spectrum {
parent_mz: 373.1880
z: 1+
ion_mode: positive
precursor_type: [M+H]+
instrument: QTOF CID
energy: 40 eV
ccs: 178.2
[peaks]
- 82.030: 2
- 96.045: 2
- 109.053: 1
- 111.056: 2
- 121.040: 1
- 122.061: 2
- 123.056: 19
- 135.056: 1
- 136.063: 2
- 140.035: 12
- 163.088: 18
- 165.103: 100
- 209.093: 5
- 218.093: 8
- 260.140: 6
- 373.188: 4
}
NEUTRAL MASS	372.1798
PRECURSOR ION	C19H25N4O4+
FORMULA	C19H24N4O4
SMILES	COCc1cc(C(=O)N2CCC(Oc3cccnc3N3CCCC3)C2)no1
